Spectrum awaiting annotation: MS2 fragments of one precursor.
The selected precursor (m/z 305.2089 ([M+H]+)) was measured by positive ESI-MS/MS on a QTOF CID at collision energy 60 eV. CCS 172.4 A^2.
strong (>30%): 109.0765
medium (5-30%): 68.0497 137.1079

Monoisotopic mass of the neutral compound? 304.2012. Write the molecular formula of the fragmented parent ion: C15H25N6O+. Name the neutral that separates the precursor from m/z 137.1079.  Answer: C7H12N4O. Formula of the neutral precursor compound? C15H24N6O. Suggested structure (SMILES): CCn1nc(C)c(CN2CCOC(c3nc(C)n[nH]3)C2)c1C.
